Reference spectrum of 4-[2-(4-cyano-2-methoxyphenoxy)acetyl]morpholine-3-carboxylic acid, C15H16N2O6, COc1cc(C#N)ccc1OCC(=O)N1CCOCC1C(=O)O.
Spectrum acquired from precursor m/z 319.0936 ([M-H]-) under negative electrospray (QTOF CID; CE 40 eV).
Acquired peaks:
major (>30%): 133.0165 148.0405 [C8H6NO2-]
moderate (5-30%): 105.0221 [C6H3NO-]
